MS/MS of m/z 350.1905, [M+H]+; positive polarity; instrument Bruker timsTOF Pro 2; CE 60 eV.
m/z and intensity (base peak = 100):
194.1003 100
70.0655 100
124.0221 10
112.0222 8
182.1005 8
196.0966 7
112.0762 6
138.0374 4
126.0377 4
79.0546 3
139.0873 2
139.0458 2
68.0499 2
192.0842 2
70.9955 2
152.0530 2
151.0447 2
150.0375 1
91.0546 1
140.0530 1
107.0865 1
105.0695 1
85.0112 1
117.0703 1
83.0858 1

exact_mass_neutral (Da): 349.1824. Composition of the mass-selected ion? C18H28N3O2S+. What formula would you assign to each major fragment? 194.1003 C11H16NS+, 182.1005 C10H16NS+, 138.0374 C7H8NS+, 126.0377 C6H8NS+, 124.0221 C6H6NS+, 112.0762 C6H10NO+, 112.0222 C5H6NS+, 70.0655 C4H8N+. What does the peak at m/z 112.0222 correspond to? C5H6NS+. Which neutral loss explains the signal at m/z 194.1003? C7H12N2O2. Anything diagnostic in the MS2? 70.0655 = pyrrolinium (proline/pyrrolidine immonium). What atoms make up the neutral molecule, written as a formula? C18H27N3O2S. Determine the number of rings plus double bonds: 7. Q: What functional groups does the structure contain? amide; pyrrolidine; thiazole. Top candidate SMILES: CC(=O)N1CCCC1C(=O)NCCc1nc(C2CCCCC2)cs1.
